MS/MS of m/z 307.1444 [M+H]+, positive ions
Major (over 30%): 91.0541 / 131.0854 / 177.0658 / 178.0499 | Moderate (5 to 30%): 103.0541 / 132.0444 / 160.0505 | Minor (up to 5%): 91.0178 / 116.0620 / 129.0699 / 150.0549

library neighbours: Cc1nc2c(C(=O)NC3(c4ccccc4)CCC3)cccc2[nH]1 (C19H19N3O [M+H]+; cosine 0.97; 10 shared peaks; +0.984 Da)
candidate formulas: C11H20ClFN6O (0.0 ppm), C10H20FN6O2P (+0.6 ppm), C19H18N2O2 (+1.0 ppm); 17 CHNOPSFCl formulas within 5 ppm
formula: C19H18N2O2
rdbe: 12
smiles: Cc1nc2c(C(=O)NC3(c4ccccc4)CCC3)cccc2o1
instrument: Orbitrap ID-X
collision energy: stepped or merged NCE 15/20/60
